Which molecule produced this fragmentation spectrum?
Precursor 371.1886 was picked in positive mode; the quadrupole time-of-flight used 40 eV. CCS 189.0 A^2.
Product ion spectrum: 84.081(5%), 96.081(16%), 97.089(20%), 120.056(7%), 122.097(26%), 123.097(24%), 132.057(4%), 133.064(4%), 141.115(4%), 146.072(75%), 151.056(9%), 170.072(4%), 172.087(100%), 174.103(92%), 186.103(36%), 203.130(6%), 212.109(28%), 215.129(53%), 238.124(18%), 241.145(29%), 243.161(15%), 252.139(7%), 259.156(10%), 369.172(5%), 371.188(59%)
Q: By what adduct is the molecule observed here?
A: [M+H]+
Q: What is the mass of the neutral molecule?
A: 370.1805
Q: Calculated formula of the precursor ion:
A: C20H24FN4O2+
Q: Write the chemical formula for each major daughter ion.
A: 241.145 C14H17N4+, 215.129 C12H15N4+, 212.109 C11H15FNO2+, 186.103 C11H12N3+, 174.103 C10H12N3+, 172.087 C10H10N3+, 146.072 C8H8N3+, 122.097 C8H12N+
Q: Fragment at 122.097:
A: C8H12N+
Q: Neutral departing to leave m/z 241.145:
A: C6H7FO2
Q: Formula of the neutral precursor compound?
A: C20H23FN4O2
Q: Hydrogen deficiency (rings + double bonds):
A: 11
Q: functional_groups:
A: alcohol, tertiary amine, benzene ring, pyridine, piperidine, aryl fluoride
Q: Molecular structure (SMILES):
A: C1CCC(c2nnc3ccccn23)CN1CC(O)COc1ccc(F)cc1
